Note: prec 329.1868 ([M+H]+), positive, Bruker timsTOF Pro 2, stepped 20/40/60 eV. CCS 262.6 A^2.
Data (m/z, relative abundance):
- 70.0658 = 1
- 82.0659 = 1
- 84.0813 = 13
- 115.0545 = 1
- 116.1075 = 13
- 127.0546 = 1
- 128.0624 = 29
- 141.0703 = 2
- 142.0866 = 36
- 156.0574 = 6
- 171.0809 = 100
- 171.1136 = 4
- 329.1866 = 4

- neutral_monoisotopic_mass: 328.1787
- Which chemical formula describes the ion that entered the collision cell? C19H25N2O3+
- Neutral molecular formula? C19H24N2O3
- Double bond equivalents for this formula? 9
- Give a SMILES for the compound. COc1ccc2cc(CNC(=O)N3CCCC(OC)C3)ccc2c1
- What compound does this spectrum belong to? 3-methoxy-N-[(6-methoxynaphthalen-2-yl)methyl]piperidine-1-carboxamide
